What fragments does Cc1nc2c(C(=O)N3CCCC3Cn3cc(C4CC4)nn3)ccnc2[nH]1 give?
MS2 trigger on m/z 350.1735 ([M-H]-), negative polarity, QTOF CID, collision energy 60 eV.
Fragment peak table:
(108.058,30)
(116.026,19)
(131.049,71)
(132.057,100)
(145.065,31)
(157.051,3)
(172.086,3)
(175.061,4)
(201.078,4)
(241.108,3)
